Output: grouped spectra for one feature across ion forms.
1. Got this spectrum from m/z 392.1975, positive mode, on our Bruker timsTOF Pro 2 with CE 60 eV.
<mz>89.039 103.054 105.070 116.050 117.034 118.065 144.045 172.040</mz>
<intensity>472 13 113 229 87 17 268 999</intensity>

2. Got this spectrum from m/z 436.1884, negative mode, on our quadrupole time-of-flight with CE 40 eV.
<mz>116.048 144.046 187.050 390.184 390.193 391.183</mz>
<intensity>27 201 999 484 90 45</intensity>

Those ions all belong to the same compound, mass 391.1902 from 392.1975 as [M+H]+; 391.1902 from 436.1884 as [M+HCOO]-.
- Candidate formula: C23H25N3O3
- Fragment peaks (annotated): from the [M+H]+ precursor, 172.040 C10H6NO2+; 144.045 C9H6NO+; 116.050 C8H6N+; 105.070 C8H9+; 89.039 C7H5+
- Candidate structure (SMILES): O=C(NCc1ccccc1CN1CCC(O)CC1)c1ccc(-c2cnco2)cc1
